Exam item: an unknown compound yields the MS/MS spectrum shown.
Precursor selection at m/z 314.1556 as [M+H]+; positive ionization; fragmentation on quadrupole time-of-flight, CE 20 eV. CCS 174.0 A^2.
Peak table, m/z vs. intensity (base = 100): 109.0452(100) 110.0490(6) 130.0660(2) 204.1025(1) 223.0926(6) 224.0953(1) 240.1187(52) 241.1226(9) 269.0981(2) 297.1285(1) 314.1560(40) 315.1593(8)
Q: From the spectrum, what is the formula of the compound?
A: C19H20FNO2
Q: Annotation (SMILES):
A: CCOC(=O)C1(NCc2ccc(F)cc2)Cc2ccccc2C1
